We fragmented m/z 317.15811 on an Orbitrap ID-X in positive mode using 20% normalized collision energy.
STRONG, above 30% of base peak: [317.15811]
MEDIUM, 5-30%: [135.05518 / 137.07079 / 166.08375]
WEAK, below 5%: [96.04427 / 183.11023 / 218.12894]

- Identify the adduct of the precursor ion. [M+H]+
- Molecular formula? C14H19F3N4O
- Structure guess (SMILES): Cc1ncc(C(=O)NC2CCCN(CC(F)(F)F)C2)c(C)n1
